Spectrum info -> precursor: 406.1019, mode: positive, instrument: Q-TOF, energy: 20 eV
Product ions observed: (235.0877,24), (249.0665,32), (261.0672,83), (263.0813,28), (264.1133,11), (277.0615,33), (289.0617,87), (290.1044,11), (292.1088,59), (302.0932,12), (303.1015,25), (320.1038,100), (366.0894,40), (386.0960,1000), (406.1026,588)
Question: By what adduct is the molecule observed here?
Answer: [M+H]+
Question: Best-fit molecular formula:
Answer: C19H14F3N3O4
Question: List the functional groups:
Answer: amide; nitro; benzene ring; pyridine; trifluoromethyl
Question: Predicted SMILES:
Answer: CN(Cc1cccc(C(F)(F)F)c1)C(=O)c1cc(=O)[nH]c2ccc([N+](=O)[O-])cc12
